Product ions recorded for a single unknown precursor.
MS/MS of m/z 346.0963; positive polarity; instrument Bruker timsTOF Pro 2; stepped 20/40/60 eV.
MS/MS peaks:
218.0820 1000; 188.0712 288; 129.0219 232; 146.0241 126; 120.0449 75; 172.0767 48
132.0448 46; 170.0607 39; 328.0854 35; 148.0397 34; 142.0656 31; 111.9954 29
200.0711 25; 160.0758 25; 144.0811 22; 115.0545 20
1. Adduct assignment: [M+H]+
2. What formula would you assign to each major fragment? 218.0820 C12H12NO3+; 188.0712 C11H10NO2+; 146.0241 C8H4NO2+; 129.0219 C5H6ClN2+; 120.0449 C7H6NO+
3. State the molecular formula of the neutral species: C17H16ClN3O3
4. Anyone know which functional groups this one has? amide; benzene ring; pyridine; aryl chloride
5. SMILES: O=C(Nc1ccc(Cl)cn1)c1ccccc1NC(=O)C1CCOC1
